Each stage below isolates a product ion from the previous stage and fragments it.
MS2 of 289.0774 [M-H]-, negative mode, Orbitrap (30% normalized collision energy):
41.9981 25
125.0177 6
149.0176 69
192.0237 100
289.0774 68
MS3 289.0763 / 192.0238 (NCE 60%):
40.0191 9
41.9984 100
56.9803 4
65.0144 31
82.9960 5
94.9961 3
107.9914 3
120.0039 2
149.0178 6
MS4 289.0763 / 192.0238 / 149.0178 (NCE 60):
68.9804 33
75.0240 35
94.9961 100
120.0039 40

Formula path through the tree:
C13H13N4O2S-, minus C5H7NO gives C8H6N3OS-, minus CHNO gives C7H5N2S-
Which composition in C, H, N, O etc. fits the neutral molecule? C13H14N4O2S. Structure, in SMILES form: n1[nH]c(-c2cccs2)cc1C(=O)N1CCC(C(N)=O)C1.
